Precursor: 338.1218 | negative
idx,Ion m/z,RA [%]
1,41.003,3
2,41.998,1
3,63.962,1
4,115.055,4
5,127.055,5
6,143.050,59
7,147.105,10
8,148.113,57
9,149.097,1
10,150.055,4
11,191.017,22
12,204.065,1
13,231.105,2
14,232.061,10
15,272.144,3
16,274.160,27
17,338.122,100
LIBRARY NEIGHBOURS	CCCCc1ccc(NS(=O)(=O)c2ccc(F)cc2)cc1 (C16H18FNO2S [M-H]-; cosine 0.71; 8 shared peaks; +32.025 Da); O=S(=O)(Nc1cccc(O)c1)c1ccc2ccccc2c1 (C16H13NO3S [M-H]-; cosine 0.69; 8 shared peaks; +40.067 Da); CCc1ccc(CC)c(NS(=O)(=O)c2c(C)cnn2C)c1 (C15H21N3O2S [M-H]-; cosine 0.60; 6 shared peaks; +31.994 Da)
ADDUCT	[M-H]-
CANDIDATE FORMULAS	C20H21NO2S (-0.7 ppm), C8H21F3N5O4P (+2.2 ppm), C13H24ClFN3O2P (+3.6 ppm); 25 CHNOPSFCl formulas within 5 ppm
FORMULA	C20H21NO2S
PRECURSOR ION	C20H20NO2S-
SMILES	CCCCc1ccc(NS(=O)(=O)c2cccc3ccccc23)cc1
INSTRUMENT	Orbitrap ID-X, MSn scans merged into one pseudo-MS2
COLLISION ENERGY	NCE 20/40/60 merged
